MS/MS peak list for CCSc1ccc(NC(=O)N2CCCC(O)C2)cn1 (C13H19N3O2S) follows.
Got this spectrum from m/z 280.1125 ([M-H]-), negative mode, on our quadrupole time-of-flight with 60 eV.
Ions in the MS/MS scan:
[80.052,4]
[116.049,4]
[117.046,10]
[123.004,3]
[124.011,13]
[135.004,16]
[137.017,44]
[150.038,2]
[150.997,100]
[162.017,3]
[163.033,8]
[177.050,3]
[189.048,16]
[207.060,20]
CCS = 181.2
